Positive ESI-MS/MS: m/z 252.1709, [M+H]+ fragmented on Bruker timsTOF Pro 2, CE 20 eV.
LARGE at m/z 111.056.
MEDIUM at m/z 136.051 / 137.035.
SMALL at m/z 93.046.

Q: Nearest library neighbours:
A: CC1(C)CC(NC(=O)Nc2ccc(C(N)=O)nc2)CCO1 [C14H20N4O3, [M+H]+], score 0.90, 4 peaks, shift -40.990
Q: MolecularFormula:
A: C13H21N3O2
Q: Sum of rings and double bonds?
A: 5
Q: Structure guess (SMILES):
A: CC(C)Oc1ncccc1NC(=O)NC(C)(C)C
